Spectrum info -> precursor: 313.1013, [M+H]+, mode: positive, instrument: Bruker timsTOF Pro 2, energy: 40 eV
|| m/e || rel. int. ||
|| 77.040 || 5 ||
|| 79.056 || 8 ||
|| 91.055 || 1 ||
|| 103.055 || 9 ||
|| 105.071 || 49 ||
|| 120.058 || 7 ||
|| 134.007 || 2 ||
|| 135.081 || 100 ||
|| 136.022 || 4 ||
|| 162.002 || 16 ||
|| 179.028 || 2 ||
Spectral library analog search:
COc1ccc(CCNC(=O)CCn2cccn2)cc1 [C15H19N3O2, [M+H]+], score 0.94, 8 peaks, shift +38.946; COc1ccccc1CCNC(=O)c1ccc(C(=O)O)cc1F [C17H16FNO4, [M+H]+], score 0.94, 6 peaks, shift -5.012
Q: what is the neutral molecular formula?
C17H16N2O2S
Assign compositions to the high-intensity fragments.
162.002 C8H4NOS+, 136.022 C7H6NS+, 135.081 C9H11O+, 120.058 C8H8O+, 105.071 C8H9+, 103.055 C8H7+, 79.056 C6H7+, 77.040 C6H5+
Structure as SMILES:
COc1ccccc1C(C)NC(=O)c1ccc2ncsc2c1
Compound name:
N-[1-(2-methoxyphenyl)ethyl]-1,3-benzothiazole-6-carboxamide
